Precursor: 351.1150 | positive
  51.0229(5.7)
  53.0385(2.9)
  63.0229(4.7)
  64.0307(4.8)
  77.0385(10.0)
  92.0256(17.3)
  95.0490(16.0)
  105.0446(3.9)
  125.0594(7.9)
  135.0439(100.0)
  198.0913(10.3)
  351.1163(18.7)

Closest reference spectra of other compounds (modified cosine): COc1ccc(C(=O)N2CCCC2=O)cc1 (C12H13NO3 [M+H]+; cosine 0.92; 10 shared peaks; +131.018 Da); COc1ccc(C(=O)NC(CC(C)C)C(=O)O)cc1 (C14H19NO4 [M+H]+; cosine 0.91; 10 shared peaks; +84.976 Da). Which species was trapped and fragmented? [M]+. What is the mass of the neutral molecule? 351.1150. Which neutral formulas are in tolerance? C17H19ClFN3O2 (+1.6 ppm), C16H19FN3O3P (+2.1 ppm), C14H23Cl2F4N (+3.4 ppm), C17H21NO5S (+4.3 ppm), C17H22ClN3OS (-4.7 ppm); 38 CHNOPSFCl formulas within 5 ppm. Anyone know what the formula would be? C17H19ClFN3O2. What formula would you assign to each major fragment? 198.0913 C13H12NO+; 95.0490 C6H7O+; 77.0385 C6H5+. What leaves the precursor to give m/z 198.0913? C4H7ClFN2O. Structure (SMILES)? c1cc(F)cc(C(=O)N(C(C)C)C(C)C)c1Oc1cncnc1Cl. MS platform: Orbitrap ID-X, MSn scans merged into one pseudo-MS2. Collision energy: stepped or merged NCE 20/30/40/60.
